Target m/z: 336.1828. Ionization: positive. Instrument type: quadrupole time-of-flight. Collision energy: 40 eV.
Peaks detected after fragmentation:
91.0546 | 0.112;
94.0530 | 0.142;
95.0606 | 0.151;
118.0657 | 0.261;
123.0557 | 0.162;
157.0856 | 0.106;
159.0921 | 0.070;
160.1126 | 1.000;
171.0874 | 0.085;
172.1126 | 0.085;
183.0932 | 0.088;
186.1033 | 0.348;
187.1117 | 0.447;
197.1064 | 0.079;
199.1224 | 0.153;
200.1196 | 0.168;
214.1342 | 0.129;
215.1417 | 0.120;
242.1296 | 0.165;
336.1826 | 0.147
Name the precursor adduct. [M+H]+
Elemental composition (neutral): C19H21N5O
Annotated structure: CCCc1c(NC(=O)c2cnnc(C)c2)cnn1-c1ccc(C)cc1
